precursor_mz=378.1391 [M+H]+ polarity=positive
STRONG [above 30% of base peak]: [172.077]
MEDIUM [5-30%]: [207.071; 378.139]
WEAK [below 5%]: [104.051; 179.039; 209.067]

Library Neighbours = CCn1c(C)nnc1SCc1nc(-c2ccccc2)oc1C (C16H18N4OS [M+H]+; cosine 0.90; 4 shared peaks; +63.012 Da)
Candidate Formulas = C20H19N5OS (+2.1 ppm), C13H23ClF3N3O4 (-2.9 ppm), C13H22F3NO8 (+5.5 ppm); 101 CHNOPSFCl formulas within 10 ppm
Formula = C20H19N5OS
Precursor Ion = C20H20N5OS+
Fragments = 207.071 C9H11N4S+, 172.077 C11H10NO+
Smiles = Cc1oc(-c2ccccc2)nc1CSc1nnc(-c2ccncc2)n1CC
Instrument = Bruker timsTOF Pro 2
Collision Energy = 20 eV
Ccs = 194.2
